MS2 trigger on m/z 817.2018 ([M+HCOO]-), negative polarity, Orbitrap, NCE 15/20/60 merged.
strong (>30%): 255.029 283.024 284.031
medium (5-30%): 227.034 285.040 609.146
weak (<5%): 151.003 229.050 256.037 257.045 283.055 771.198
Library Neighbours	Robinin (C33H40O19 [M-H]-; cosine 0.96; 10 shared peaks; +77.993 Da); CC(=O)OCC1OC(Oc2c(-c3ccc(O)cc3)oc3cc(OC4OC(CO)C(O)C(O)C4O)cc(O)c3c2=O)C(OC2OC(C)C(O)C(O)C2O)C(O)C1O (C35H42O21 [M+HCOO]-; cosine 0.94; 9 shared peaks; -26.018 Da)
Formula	C33H40O21
Diagnostic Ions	151.003 = flavonoid A-ring RDA ion (1,3A-)
Rdbe	14
Np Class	Shikimates and Phenylpropanoids / Flavonoids / Flavonols
Smiles	c1(O)ccc(-c2oc3cc(OC4OC(CO)C(O)C(O)C4O)cc(O)c3c(=O)c2OC2OC(CO)C(O)C(O)C2OC2OC(CO)C(O)C(O)C2O)cc1
Name	Kaempferol 3-sophoroside-7-glucoside
Reported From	Equisetum ramosissimum, Crocus sativus, Brassica napus and others
